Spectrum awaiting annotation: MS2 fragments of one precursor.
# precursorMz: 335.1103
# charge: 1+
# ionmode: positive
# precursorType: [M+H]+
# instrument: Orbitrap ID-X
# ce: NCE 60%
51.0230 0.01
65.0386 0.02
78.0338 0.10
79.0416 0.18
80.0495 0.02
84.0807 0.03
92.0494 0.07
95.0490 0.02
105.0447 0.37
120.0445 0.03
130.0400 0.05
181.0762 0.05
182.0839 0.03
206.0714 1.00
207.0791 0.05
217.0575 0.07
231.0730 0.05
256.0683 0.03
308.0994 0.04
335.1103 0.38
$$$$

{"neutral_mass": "334.1030", "formula": "C19H12F2N4", "rdbe": "15", "class": "Diazines / Pyrimidines and pyrimidine derivatives", "smiles": "Fc1ccc(Nc2nc(-c3ccncc3)nc3ccccc23)cc1F"}
